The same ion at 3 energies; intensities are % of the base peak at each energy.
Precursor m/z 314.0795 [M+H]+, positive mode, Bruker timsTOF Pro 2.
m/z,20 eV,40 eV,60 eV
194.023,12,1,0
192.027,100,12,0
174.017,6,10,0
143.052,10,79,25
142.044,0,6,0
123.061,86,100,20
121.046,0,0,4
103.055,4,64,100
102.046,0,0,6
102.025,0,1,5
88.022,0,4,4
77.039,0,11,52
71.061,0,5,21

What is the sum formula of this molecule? C13H16FN3OS2. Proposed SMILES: CC(c1ccccc1F)S(=O)Cc1nsc(N(C)C)n1.
